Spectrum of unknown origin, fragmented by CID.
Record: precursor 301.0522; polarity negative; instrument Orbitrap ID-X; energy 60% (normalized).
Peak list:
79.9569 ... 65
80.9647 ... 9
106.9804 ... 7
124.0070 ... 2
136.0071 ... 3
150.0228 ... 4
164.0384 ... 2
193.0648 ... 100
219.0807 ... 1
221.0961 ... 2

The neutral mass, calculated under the [M-H]- assumption, is 301.0522 + 1.0073 = 302.0595 Da.
Searched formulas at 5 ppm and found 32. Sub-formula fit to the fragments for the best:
C9H11FN6O3S -0.9 ppm, 99%
C10H15N4O3PS -2.6 ppm, 99%
C8H18N2O6S2 -3.8 ppm, 100%
Candidate C8H18N2O6S2 preferred (-3.8 ppm, RDBE 1); candidates such as C9H11FN6O3S achieve the same coverage only with more heteroatom kinds.
Main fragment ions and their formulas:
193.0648 C6H13N2O3S-, loss of C2H4O3S
150.0228 C4H8NO3S-, loss of C4H9NO3S
136.0071 C3H6NO3S-, loss of C5H11NO3S
106.9804 C2H3O3S-, loss of C6H14N2O3S
80.9647 HO3S-, loss of C8H16N2O3S
79.9569 O3S-, loss of C8H17N2O3S; SO3 radical anion
Name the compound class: Piperazines
Identified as PIPES (C8H18N2O6S2); SMILES: O=S(=O)(O)CCN1CCN(CCS(=O)(=O)O)CC1
